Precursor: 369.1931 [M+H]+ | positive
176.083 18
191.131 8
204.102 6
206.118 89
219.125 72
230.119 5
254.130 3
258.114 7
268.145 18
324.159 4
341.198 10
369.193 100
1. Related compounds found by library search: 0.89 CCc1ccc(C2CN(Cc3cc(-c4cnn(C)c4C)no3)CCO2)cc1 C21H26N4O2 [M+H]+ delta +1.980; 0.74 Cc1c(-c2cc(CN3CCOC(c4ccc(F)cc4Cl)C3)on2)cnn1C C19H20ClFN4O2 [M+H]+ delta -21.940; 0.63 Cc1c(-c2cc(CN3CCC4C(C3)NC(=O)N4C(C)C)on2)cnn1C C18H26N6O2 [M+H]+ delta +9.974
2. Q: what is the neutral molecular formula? C20H24N4O3
3. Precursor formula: C20H25N4O3+
4. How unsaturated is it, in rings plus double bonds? 11
5. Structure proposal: COc1cccc(C2CN(Cc3cc(-c4cnn(C)c4C)no3)CCO2)c1
6. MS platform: Bruker timsTOF Pro 2
7. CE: 20 eV
8. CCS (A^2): 201.6
